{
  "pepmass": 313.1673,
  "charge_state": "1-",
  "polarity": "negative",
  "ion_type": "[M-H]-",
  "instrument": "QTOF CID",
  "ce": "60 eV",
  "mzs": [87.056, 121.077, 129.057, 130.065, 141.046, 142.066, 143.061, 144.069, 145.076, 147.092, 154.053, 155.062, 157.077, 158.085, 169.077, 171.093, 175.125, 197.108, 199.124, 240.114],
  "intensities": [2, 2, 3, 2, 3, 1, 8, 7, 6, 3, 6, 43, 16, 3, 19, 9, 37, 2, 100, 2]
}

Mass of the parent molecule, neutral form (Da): 314.1743. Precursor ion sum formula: C17H21N4O2-. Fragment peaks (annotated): 175.125 C11H15N2-, 157.077 C10H9N2-, 147.092 C9H11N2-, 145.076 C9H9N2-, 144.069 C9H8N2-, 129.057 C9H7N-. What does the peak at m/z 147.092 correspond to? C9H11N2-. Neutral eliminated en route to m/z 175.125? C6H6N2O2. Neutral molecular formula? C17H22N4O2. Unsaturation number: 9. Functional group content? aniline nitrogen, benzene ring, pyrrolidine, pyrimidine. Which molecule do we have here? 1,3-dimethyl-6-{[4-methyl-3-(pyrrolidin-1-yl)phenyl]amino}-1,2,3,4-tetrahydropyrimidine-2,4-dione. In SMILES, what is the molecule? Cc1ccc(Nc2cc(=O)n(C)c(=O)n2C)cc1N1CCCC1.
